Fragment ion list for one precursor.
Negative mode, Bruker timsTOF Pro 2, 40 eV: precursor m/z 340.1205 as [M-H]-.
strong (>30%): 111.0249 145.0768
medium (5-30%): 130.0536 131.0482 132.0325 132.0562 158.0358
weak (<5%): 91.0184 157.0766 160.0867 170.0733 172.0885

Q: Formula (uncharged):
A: C17H16FN5O2
Q: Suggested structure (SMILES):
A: CCc1nnnn1-c1ccccc1NC(=O)COc1ccccc1F
